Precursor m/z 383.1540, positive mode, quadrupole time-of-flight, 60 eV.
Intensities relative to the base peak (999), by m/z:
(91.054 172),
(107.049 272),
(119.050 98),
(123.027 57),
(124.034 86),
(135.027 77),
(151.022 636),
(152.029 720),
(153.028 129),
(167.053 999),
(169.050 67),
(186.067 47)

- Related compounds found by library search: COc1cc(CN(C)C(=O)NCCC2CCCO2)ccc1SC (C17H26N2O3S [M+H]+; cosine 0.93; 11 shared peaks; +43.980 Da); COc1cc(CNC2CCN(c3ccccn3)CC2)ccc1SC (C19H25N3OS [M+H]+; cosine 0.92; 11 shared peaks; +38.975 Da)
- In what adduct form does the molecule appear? [M+H]+
- Possible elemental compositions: C28H18N2 (-0.7 ppm), C20H22N4O2S (+1.0 ppm), C13H22F3N6O2P (-7.0 ppm); 113 CHNOPSFCl formulas within 10 ppm
- Formula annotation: C20H22N4O2S
- Structure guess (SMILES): COc1cc(CN(C)c2ccc(-c3nc(C)cc(=O)[nH]3)cn2)ccc1SC
